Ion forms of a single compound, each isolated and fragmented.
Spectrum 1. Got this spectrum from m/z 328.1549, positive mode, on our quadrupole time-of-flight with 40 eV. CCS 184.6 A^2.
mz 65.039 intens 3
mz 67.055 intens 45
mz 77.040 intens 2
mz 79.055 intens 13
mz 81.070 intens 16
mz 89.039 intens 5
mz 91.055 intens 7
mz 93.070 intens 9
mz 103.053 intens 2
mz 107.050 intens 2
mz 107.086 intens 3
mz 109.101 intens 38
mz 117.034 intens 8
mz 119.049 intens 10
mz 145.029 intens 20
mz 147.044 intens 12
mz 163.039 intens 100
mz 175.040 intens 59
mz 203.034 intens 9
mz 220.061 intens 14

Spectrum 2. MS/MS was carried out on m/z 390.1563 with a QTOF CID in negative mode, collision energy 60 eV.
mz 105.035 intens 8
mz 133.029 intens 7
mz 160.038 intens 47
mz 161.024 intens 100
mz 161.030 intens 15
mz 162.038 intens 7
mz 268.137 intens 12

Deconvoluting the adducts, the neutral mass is 345.1582 from 328.1549 as [M+H-H2O]+, 345.1581 from 390.1563 as [M+HCOO]-.
FORMULA: C19H23NO5
FRAGMENTS: from the [M+H-H2O]+ precursor, 175.040 C10H7O3+, 163.039 C9H7O3+, 145.029 C9H5O2+, 109.101 C8H13+, 67.055 C5H7+
SMILES: O=C(COc1ccc2ccc(=O)oc2c1)NCCCC1CCCC1O
